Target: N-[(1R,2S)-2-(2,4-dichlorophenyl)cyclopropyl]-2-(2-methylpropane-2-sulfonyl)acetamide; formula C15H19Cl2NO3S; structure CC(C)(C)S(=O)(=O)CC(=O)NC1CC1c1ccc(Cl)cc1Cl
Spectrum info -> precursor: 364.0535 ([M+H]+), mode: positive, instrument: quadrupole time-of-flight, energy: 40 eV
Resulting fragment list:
peak_mz	158.977	184.992	208.054	200.004	150.024	202.019	149.016	182.977	244.030	166.043	172.993	164.039	165.034	199.009	164.027	115.055	180.058	192.034	181.042	131.074
height	1.000	0.998	0.566	0.543	0.489	0.413	0.289	0.181	0.129	0.115	0.115	0.076	0.072	0.064	0.061	0.051	0.047	0.038	0.038	0.034
assignment	C7H5Cl2+	C9H7Cl2+	C11H11ClNO+	C9H8Cl2N+	C4H8NO3S+	C9H10Cl2N+	C9H6Cl+	C9H5Cl2+	C11H12Cl2NO+	C9H9ClN+	C8H7Cl2+	C5H10NO3S+	-	-	C9H7ClN+	C9H7+	C10H11ClN+	-	-	C9H9N+
